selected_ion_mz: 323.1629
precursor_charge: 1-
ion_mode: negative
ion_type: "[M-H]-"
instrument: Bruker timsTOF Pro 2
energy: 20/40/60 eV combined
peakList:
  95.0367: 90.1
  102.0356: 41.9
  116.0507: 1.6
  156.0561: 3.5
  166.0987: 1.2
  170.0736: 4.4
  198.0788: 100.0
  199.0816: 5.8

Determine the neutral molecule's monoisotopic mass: 324.1699
Formula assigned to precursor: C17H19N6O-
Provide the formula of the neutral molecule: C17H20N6O
Total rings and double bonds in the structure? 11
Give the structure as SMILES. N#Cc1ccc(Cn2cnc(NC(=O)NCCC3CCC3)n2)cc1
